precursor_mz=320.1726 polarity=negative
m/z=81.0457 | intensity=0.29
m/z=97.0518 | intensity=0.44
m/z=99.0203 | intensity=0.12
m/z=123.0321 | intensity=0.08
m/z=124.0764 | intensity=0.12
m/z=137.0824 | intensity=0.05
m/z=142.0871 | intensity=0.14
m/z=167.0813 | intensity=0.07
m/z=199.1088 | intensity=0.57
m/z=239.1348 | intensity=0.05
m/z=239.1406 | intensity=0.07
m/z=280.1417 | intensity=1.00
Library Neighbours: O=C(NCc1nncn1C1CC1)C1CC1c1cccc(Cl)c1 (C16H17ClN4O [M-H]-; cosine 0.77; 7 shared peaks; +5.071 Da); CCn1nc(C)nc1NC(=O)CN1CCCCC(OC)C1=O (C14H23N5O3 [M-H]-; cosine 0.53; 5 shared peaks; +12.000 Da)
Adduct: [M-H]-
Formula: C15H23N5O3
Groups: amide; lactam; methoxy
Smiles: COC1CCCCN(CC(=O)NCc2nncn2C2CC2)C1=O
Name: N-[(4-cyclopropyl-4H-1,2,4-triazol-3-yl)methyl]-2-(3-methoxy-2-oxoazepan-1-yl)acetamide
Instrument: Bruker timsTOF Pro 2
Collision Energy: 40 eV
Ccs: 186.4
